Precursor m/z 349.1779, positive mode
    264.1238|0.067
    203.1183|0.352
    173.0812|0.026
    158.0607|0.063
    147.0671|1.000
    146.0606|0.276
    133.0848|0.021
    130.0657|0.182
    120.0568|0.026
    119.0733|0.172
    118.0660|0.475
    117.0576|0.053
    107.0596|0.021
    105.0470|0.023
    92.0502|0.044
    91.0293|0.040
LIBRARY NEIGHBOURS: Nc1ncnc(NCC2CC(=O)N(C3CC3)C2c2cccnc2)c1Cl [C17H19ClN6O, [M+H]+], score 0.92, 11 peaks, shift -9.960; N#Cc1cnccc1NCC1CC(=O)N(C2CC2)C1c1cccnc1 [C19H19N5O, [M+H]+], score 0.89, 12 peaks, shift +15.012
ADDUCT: [M+H]+
FORMULA: C19H20N6O
FRAGMENTS: 264.1238 C15H14N5+; 203.1183 C12H15N2O+; 158.0607 C10H8NO+; 147.0671 C7H7N4+; 146.0606 C9H8NO+; 130.0657 C9H8N+; 119.0733 C8H9N+; 118.0660 C8H8N+
SMILES: Cc1cc(C#N)nc(NCC2CC(=O)N(C3CC3)C2c2cccnc2)n1
INSTRUMENT: Bruker timsTOF Pro 2
COLLISION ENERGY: 40 eV
CCS: 184.4
